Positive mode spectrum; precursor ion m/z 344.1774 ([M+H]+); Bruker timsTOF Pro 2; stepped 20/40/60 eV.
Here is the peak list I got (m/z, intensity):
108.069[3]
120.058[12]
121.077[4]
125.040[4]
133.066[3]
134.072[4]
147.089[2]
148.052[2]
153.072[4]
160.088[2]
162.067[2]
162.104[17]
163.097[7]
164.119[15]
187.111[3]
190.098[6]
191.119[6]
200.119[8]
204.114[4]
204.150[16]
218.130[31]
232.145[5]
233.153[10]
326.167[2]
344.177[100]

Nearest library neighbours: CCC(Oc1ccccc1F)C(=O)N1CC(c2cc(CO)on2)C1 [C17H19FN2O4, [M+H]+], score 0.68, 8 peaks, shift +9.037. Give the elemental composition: C19H22FN3O2. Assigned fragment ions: 153.072 C9H10FO+, 125.040 C7H6FO+. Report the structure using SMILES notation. CCC(Oc1ccccc1F)C(=O)Nc1cccnc1N1CCCC1.
